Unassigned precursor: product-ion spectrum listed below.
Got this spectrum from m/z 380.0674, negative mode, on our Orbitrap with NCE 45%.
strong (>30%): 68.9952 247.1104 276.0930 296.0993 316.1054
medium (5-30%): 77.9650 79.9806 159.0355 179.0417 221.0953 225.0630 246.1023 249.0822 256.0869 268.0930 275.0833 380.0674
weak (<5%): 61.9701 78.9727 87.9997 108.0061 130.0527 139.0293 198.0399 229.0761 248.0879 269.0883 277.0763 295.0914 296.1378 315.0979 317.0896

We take [M-H]-, so the intact neutral weighs 380.0674 + 1.0073 = 381.0747 Da.
Mass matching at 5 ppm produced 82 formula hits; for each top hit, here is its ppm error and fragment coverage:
C12H15ClF3N7S -0.9 ppm, 80%
C9H18F3N5O4S2 -1.5 ppm, 86%
C17H14F3N3O2S -3.2 ppm, 96%
Since C17H14F3N3O2S explains more fragment intensity than any rival, it was chosen (-3.2 ppm, RDBE 11).
Fragments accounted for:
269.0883 C16H11F2N2-, loss of CH2FNO2S
268.0930 C17H12F2N-, loss of FHN2O2S
79.9806 H2NO2S-, loss of C17H11F3N2
77.9650 NO2S-, loss of C17H13F3N2
68.9952 CF3-, loss of C16H13N3O2S
Structural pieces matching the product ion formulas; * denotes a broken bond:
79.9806 *S(N)(=O)=O
77.9650 *S(N)(=O)=O
68.9952 *C(F)(F)F
Identified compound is celecoxib; C17H14F3N3O2S; Cc1ccc(-c2cc(C(F)(F)F)nn2-c2ccc(S(N)(=O)=O)cc2)cc1
Chemical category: Pyrazoles
